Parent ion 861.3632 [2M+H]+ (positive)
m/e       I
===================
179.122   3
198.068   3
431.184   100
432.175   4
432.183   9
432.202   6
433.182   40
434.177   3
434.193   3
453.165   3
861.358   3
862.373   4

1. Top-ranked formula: C22H27ClN4O3
2. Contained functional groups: urea; benzene ring; morpholine; aryl chloride
3. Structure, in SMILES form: CC(C)NC(=O)Nc1ccc(CNC(=O)N2CCOC(c3ccccc3Cl)C2)cc1
4. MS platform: Bruker timsTOF Pro 2
5. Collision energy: 20 eV
6. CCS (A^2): 283.9
